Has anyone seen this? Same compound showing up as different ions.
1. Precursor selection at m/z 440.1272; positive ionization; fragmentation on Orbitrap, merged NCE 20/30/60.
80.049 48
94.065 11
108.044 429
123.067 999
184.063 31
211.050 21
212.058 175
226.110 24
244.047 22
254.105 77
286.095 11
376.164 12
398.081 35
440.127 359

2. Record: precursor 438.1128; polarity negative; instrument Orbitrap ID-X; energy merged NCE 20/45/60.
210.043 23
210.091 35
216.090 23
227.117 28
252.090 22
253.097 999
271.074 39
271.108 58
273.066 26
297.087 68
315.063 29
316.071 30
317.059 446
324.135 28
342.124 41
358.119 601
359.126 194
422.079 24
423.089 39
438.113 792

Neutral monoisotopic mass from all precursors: 439.1199 from 440.1272 as [M+H]+, 439.1201 from 438.1128 as [M-H]-.
FORMULA: C22H21N3O5S
FRAGMENTS: from the [M+H]+ precursor, 398.081 C19H16N3O5S+; 123.067 C7H9NO+; 108.044 C6H6NO+; 80.049 C5H6N+
SMILES: CCCN1C(=O)c2cc(S(=O)(=O)Nc3ccccc3OC)ccc2Oc2cccnc21
